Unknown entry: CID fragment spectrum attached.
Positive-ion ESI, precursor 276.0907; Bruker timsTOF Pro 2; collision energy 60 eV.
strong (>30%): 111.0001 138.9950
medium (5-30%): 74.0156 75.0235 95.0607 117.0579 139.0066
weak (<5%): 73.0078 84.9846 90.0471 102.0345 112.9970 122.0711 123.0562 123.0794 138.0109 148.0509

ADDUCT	[M+H]+
FORMULA	C14H14ClN3O
NAME	2-chloro-N-[2-(propan-2-yl)pyrimidin-5-yl]benzamide
SMILES	CC(C)c1ncc(NC(=O)c2ccccc2Cl)cn1
